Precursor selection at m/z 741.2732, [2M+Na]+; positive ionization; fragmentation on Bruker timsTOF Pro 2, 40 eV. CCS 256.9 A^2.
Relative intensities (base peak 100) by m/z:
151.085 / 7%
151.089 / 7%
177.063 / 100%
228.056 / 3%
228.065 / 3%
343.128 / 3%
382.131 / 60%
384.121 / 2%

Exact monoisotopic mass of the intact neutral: 359.1416. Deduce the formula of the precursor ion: C34H42N10NaO4S2+. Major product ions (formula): 177.063 C7H10N2NaO2+, 151.085 C6H12N2NaO+. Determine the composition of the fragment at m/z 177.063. C7H10N2NaO2+. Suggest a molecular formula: C17H21N5O2S. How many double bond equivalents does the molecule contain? 10. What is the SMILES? Cc1cc(C)cc(-c2nnc(NC(=O)NC3CCC(=O)N(C)C3)s2)c1.
